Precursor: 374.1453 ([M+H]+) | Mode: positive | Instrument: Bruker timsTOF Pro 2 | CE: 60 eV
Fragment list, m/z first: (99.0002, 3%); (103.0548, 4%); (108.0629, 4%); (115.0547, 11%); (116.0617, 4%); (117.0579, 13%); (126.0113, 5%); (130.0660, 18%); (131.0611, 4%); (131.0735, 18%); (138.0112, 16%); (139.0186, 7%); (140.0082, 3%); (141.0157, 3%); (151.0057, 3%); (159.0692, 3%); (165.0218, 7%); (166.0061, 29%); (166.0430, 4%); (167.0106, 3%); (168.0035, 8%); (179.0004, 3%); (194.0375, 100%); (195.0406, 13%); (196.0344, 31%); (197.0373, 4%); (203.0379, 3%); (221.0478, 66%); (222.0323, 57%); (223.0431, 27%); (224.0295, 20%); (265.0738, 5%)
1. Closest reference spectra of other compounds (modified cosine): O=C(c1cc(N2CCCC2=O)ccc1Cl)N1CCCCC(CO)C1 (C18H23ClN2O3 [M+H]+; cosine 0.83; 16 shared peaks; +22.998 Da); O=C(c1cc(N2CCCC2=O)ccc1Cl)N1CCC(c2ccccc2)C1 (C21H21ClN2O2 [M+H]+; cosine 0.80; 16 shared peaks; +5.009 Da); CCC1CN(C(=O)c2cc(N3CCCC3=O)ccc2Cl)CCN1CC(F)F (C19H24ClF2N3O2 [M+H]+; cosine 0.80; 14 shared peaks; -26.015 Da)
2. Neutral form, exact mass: 373.1369
3. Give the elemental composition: C17H22ClF2N3O2
4. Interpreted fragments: 222.0323 C11H9ClNO2+; 221.0478 C11H10ClN2O+; 165.0218 C8H6ClN2+; 131.0735 C9H9N+; 117.0579 C8H7N+
5. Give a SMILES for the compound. C(C(F)F)N(CC)CCNC(=O)c1cc(N2CCCC2=O)ccc1Cl
